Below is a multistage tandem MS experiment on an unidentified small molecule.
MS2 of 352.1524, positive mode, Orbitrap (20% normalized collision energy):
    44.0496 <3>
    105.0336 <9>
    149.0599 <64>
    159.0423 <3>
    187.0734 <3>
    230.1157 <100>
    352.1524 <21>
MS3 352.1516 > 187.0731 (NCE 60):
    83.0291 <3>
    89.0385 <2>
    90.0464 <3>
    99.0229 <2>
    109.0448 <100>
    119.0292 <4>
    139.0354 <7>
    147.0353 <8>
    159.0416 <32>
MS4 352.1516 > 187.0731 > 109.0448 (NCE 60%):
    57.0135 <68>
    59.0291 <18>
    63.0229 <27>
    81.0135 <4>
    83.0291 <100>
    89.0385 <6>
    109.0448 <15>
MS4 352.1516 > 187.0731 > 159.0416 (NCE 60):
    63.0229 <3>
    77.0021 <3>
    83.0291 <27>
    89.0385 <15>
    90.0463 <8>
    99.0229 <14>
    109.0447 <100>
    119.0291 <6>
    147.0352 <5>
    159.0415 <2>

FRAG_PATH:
C19H21F3NO2+ -(C9H11NO2)-> C10H10F3+ -(C3H4F2)-> C7H6F+
C19H21F3NO2+ -(C9H11NO2)-> C10H10F3+ -(C2H4)-> C8H6F3+
ADDUCT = [M+H]+
FORMULA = C19H20F3NO2
SMILES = CC(Cc1cccc(C(F)(F)F)c1)NCCOC(=O)c1ccccc1
NAME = benfluorex
